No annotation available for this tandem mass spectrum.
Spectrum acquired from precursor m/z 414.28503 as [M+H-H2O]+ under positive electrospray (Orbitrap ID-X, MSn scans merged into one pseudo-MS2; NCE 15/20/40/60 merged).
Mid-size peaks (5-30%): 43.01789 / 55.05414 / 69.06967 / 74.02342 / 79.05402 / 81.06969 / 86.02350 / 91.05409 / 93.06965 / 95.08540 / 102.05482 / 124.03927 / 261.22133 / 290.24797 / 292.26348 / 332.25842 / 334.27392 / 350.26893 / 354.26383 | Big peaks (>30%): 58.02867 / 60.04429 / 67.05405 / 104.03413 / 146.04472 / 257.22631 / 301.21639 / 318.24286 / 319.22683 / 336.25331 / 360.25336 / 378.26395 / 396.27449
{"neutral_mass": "431.2883", "precursor_ion": "C22H40NO6+", "fragments": "396.27449 C22H38NO5+, 378.26395 C22H36NO4+, 336.25331 C20H34NO3+, 318.24286 C20H32NO2+, 146.04472 C5H8NO4+, 104.03413 C3H6NO3+, 67.05405 C5H7+, 60.04429 C2H6NO+", "neutral_losses": "H2O (water) to 396.27449, H4O2 (two waters) to 378.26395", "formula": "C22H41NO7", "rdbe": "3", "class": "Fatty acids and conjugates", "groups": "carboxylic acid; ester; alcohol; primary amine", "name": "Fumifungin", "smiles": "C(=O)(O)C(N)C(O)C(OC(C)=O)C(O)C=CCCCCCCC(O)CCCCCC", "reported_from": "Aspergillus fumigatus"}
